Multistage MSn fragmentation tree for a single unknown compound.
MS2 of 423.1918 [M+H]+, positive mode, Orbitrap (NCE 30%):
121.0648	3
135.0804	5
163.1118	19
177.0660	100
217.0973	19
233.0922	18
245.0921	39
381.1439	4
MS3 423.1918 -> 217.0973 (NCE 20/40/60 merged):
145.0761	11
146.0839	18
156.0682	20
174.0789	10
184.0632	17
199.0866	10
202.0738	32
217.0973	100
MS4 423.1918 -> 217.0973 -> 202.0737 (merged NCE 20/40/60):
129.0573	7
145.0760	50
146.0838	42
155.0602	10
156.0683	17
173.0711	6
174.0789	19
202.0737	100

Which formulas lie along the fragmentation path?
C24H27N2O5+ -(C12H14O3)-> C12H13N2O2+ -(CH3)-> C11H10N2O2+
Formula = C24H26N2O5
Smiles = COc1ccc(NC(=O)c2ccco2)cc1NC(=O)COc1cc(C)ccc1C(C)C
